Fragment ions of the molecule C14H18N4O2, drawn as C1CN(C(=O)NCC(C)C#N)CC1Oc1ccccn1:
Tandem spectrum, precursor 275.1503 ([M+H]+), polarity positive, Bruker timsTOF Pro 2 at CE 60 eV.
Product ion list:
68.050 120 C4H6N+
70.066 800 C4H8N+
78.034 999 C5H4N+
80.051 21 C5H6N+
95.061 29 C5H7N2+
96.045 583 C5H6NO+
120.045 67 C7H6NO+
134.060 32 C8H8NO+
CCS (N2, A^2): 156.6
